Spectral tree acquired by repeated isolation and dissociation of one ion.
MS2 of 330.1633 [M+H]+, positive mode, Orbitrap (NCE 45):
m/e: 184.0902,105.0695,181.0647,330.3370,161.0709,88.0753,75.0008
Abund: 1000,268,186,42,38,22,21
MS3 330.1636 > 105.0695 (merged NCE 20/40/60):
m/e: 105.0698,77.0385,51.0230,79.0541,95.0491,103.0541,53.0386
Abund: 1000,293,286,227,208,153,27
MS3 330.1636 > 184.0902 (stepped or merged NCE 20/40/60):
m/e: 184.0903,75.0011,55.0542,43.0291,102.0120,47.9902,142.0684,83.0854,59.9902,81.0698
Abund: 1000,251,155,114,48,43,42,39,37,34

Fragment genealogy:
C18H24N3OS+ -(C10H15N3OS)-> C8H9+
C18H24N3OS+ -(C10H10O)-> C8H14N3S+
Q: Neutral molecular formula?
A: C18H23N3OS
Q: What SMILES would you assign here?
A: CC(CC(=O)Nc1nnc(C2CCCCC2)s1)c1ccccc1
